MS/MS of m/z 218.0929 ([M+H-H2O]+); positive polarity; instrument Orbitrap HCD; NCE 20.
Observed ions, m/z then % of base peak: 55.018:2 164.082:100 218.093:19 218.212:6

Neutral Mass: 235.0957
Formula: C11H13N3O3
Precursor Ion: C11H12N3O2+
Fragments: 164.082 C8H10N3O+
Groups: carboxylic acid, pyridine, pyrazole
Smiles: Cc1cc(=O)n(CCC(=O)O)c2nn(C)cc12
